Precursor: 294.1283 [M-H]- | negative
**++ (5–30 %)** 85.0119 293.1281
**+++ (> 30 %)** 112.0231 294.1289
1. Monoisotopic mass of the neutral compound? 295.1354
2. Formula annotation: C14H21N3O2S
3. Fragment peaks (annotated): 112.0231 C5H6NS-; 85.0119 C4H5S-
4. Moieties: amide; urea; piperidine; thiophene
5. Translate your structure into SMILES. CC(=O)N1CCC(CNC(=O)Nc2ccc(C)s2)CC1
6. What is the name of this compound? 1-[(1-acetylpiperidin-4-yl)methyl]-3-(5-methylthiophen-2-yl)urea
7. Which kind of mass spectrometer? Bruker timsTOF Pro 2
8. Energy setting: 20 eV
9. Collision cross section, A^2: 177.8
